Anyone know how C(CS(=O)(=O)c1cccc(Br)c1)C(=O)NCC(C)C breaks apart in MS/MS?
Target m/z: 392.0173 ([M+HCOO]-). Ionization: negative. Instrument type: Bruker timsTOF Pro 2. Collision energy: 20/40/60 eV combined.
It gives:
{218.911|100 <C6H4BrO2S->;346.012|27 <C13H17BrNO3S->;78.918|23 <Br->;154.949|7 <C6H4Br->;226.024|5;226.020|3;71.013|3;118.981|2 <C3H3O3S->}
